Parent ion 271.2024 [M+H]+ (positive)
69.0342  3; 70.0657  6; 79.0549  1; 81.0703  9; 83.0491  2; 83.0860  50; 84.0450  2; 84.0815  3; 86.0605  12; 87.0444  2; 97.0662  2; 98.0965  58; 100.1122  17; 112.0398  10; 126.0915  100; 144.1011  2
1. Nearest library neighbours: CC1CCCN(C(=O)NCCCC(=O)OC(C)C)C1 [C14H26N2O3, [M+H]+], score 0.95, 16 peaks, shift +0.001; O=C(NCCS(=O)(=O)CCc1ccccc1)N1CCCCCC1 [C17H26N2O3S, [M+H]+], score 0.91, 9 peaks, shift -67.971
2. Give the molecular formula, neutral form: C14H26N2O3
3. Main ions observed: 126.0915 C7H12NO+; 98.0965 C6H12N+; 83.0860 C6H11+
4. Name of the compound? propan-2-yl 4-[(azepane-1-carbonyl)amino]butanoate
5. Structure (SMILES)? CC(C)OC(=O)CCCNC(=O)N1CCCCCC1
6. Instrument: Bruker timsTOF Pro 2
7. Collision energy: 40 eV
8. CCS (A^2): 169.0
